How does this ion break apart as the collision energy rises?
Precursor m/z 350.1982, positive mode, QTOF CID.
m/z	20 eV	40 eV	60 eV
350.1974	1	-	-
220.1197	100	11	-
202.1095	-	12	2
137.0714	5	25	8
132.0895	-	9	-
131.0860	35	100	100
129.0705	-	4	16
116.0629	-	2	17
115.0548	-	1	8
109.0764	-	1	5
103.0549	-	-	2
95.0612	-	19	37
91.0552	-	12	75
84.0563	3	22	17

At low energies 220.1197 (C10H14N5O+) dominates the spectrum; 131.0860 (C10H11+) does so at high energies.
Q: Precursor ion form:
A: [M+H]+
Q: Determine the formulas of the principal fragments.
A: 220.1197 C10H14N5O+; 202.1095 C10H12N5+; 137.0714 C7H9N2O+; 131.0860 C10H11+; 129.0705 C10H9+; 116.0629 C9H8+; 95.0612 C5H7N2+; 91.0552 C7H7+
Q: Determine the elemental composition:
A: C20H23N5O
Q: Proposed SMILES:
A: Cn1nccc1CCC(=O)Nc1ccnn1C1CCCc2ccccc21
Q: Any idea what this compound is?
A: 3-(1-methyl-1H-pyrazol-5-yl)-N-[1-(1,2,3,4-tetrahydronaphthalen-1-yl)-1H-pyrazol-5-yl]propanamide
